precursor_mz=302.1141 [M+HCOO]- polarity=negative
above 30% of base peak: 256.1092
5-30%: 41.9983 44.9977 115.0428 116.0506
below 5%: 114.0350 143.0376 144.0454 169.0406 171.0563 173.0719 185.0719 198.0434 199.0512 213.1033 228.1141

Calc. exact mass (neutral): 257.1164
Which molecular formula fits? C14H15N3O2
Which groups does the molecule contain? amide, lactam, benzene ring, indole
Putative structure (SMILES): O=C1CN(C(=O)c2ccc3cc[nH]c3c2)CCCN1
Which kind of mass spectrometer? Orbitrap ID-X, MSn scans merged into one pseudo-MS2
Collision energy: merged NCE 15/20/40/60
